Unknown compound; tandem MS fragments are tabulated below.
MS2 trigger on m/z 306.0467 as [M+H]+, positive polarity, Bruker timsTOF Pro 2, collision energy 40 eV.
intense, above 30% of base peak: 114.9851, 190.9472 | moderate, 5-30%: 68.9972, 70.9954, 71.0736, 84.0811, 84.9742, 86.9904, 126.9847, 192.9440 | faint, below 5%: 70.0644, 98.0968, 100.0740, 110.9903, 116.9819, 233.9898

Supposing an [M+H]+ ion, M works out to 306.0467 - 1.0073 = 305.0394 Da.
10 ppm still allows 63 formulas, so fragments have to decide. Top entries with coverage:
C11H15NO5S2 +0.8 ppm, 95%
C10H13FN3O3PS -1.7 ppm, 95%
C11H13ClFN3O2S -2.2 ppm, 95%
C12H17ClNO2PS -3.9 ppm, 94%
Parsimony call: C11H15NO5S2 (+0.8 ppm, RDBE 5) beats C10H13FN3O3PS, which covers the fragments equally but needs more heteroatom kinds.
Fragment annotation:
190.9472 C5H3O4S2+, loss of C6H13NO
126.9847 C5H3O2S+, loss of C6H13NO3S
114.9851 C4H3O2S+, loss of C7H13NO3S
84.0811 C5H10N+, loss of C6H6O5S2
71.0736 C4H9N+, loss of C7H7O5S2
Assign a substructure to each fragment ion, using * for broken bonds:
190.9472 *S(=O)(=O)c1ccc(C(=O)O)s1
126.9847 *c1ccc(C(=O)O)s1
Matched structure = 5-[(2,3-dimethylmorpholin-4-yl)sulfonyl]thiophene-2-carboxylic acid, C11H15NO5S2, CC1OCCN(S(=O)(=O)c2ccc(C(=O)O)s2)C1C
